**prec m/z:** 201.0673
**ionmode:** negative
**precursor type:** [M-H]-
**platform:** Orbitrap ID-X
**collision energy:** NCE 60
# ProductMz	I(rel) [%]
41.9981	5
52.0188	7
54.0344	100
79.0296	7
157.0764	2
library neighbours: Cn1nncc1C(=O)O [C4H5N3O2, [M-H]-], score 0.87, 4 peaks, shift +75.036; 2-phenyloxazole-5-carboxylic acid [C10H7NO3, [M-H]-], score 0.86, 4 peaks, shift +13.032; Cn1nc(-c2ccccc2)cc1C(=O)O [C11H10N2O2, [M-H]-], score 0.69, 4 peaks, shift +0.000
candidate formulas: C11H10N2O2 (+1.7 ppm), C6H13F3N2S (-2.9 ppm), C8H11FN2O3 (-3.9 ppm); 4 CHNOPSFCl formulas within 5 ppm
formula: C11H10N2O2
fragments: 79.0296 C4H3N2-
groups: carboxylic acid; benzene ring; pyrazole
smiles: Cc1c(-c2ccccc2)n[nH]c1C(=O)O
name: 4-methyl-3-phenyl-1H-pyrazole-5-carboxylic acid
